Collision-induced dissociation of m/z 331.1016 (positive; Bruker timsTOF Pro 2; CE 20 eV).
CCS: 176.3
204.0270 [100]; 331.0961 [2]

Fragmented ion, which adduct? [M+H]+
Molecular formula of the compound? C13H13F3N4O3
Major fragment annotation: 204.0270 C8H5F3NO2+
Anyone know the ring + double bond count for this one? 8
Structural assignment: Cc1noc(C(C)NC(=O)c2ccc(OCC(F)(F)F)nc2)n1
